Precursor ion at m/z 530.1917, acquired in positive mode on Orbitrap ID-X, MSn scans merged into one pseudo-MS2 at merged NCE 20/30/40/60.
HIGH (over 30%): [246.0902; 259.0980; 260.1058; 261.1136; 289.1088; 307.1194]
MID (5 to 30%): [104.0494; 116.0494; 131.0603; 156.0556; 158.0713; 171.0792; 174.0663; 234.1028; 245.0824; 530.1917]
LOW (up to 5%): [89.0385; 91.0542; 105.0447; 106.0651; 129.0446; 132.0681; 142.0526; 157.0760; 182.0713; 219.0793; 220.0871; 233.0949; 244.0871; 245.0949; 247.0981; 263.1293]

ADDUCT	[M+H]+
FORMULA	C28H22F3N7O
SMILES	Cc1cn(-c2cc(NC(=O)c3ccc(C)c(Nc4nccc(-c5cccnc5)n4)c3)cc(C(F)(F)F)c2)cn1
NAME	Nilotinib
